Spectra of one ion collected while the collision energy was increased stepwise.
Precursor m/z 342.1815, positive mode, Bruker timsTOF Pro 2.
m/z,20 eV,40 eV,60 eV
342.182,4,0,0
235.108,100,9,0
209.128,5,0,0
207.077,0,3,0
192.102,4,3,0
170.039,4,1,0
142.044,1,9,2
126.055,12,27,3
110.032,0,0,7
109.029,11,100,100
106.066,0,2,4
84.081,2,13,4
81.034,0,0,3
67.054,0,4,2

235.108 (C12H15N2O3+) is most intense at low collision energy but is overtaken by 109.029 (C6H5O2+) at high collision energy.
Adduct	[M+H]+
Fragments	235.108 C12H15N2O3+; 126.055 C6H8NO2+; 109.029 C6H5O2+; 84.081 C5H10N+
Formula	C19H23N3O3
Smiles	Cc1ccc(NC(=O)N2CCC(NC(=O)c3occc3C)CC2)cc1
